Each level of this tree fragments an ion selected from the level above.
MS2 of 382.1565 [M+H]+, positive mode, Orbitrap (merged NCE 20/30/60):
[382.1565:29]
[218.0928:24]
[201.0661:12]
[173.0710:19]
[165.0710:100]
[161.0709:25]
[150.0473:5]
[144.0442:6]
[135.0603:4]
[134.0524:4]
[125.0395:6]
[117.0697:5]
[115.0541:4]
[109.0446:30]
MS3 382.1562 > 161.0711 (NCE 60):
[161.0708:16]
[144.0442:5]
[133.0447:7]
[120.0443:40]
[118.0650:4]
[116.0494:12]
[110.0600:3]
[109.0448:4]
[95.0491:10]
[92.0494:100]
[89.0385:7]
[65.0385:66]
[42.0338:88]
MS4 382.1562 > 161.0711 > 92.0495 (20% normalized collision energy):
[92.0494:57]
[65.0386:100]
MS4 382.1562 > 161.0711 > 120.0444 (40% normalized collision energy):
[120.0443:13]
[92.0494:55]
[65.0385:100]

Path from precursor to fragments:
C21H21FN3O3+ -(C12H12FNO2)-> C9H9N2O+ -(C2H3N)-> C7H6NO+
Question: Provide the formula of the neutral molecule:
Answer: C21H20FN3O3
Question: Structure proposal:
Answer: COc1cc2c(cc1F)CCC2NC(=O)Cn1c(C)nc2ccccc2c1=O
